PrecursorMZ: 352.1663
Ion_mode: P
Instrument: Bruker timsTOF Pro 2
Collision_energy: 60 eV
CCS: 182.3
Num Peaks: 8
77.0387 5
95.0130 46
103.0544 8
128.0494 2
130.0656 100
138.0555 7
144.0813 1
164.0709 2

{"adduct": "[M+H]+", "formula": "C20H21N3O3", "precursor_ion": "C20H22N3O3+", "fragments": "138.0555 C7H8NO2+, 130.0656 C9H8N+, 95.0130 C5H3O2+, 77.0387 C6H5+", "diagnostic_ions": "130.0656 = indolylmethyl (quinolinium), 77.0387 = phenyl", "groups": "amide, benzene ring, indole, piperazine, furan", "smiles": "O=C(CCc1c[nH]c2ccccc12)N1CCN(C(=O)c2ccco2)CC1"}
